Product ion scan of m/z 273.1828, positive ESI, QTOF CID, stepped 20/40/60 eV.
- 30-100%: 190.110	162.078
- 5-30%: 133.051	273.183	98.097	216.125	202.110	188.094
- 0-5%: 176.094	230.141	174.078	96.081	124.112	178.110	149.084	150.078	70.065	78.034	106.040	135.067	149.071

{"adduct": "[M+H]+", "formula": "C14H20N6", "smiles": "Cn1ncc2c(N3CCCN(C4CC4)CC3)ncnc21"}
